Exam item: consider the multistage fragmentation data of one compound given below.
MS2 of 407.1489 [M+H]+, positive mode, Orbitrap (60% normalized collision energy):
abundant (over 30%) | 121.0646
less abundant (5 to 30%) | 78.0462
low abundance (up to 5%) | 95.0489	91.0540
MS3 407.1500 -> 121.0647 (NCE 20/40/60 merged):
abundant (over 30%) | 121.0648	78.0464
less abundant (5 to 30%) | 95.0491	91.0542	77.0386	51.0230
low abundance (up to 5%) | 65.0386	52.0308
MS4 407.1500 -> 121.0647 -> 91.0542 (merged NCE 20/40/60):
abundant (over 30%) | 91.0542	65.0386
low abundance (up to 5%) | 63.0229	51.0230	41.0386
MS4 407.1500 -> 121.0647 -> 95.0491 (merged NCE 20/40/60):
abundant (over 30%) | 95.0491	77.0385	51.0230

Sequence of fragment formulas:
C24H23O6+ -(C16H14O5)-> C8H9O+ -(CH2O)-> C7H7+
C24H23O6+ -(C16H14O5)-> C8H9O+ -(C2H2)-> C6H7O+
{"formula": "C24H22O6", "smiles": "COc1ccc(COc2cc3oc(=O)c4cc(C(C)O)ccc4c3cc2OC)cc1", "name": "Palomid 529"}
